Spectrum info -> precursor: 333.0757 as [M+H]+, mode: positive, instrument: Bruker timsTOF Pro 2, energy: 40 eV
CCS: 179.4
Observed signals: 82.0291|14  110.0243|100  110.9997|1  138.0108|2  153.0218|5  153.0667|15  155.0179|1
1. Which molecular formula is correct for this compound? C15H13ClN4O3
2. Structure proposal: Cc1cc(C(=O)NC(C)c2nc(-c3ccc(Cl)cc3)no2)on1
